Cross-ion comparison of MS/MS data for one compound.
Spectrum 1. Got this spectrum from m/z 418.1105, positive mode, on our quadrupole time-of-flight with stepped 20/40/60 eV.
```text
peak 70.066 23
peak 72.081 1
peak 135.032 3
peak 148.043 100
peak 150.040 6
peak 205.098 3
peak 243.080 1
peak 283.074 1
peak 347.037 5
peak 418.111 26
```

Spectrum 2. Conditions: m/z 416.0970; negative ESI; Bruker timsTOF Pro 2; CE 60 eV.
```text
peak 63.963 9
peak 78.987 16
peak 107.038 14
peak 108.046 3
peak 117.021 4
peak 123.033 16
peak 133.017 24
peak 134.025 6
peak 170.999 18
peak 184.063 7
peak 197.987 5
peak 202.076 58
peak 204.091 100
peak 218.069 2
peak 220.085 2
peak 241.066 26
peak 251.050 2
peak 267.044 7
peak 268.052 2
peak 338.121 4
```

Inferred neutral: 417.1032 from 418.1105 as [M+H]+; 417.1043 from 416.0970 as [M-H]-
1. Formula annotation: C16H23N3O6S2
2. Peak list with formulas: from the [M+H]+ precursor, 347.037 C12H15N2O6S2+, 148.043 C5H10NO2S+, 135.032 C7H5NO2+, 70.066 C4H8N+
3. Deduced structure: CS(=O)(=O)N1CCCC1C(=O)Nc1cc(S(=O)(=O)N2CCCC2)ccc1O
